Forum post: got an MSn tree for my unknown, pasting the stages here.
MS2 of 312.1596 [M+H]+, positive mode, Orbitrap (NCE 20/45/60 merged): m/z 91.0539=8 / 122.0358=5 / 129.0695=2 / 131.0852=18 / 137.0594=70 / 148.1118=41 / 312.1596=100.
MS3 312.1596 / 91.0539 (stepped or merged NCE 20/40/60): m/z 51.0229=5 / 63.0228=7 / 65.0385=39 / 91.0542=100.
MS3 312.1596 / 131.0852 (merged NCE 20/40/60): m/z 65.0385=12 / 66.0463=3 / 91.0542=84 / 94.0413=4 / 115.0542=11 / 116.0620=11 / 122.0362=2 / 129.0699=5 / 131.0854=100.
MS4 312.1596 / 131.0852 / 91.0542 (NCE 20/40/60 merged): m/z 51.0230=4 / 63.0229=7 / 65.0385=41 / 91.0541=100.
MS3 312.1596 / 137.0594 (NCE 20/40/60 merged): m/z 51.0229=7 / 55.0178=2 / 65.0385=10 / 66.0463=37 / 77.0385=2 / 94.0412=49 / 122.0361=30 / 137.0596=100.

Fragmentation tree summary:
C19H22NO3+, minus C12H15NO3 gives C7H7+
C19H22NO3+, minus C9H11NO3 gives C10H11+, minus C3H4 gives C7H7+
C19H22NO3+, minus C11H13NO gives C8H9O2+
{"formula": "C19H21NO3", "smiles": "c1(CC(=O)N2CCC(c3ccccc3)C2)ccc(O)c(OC)c1"}
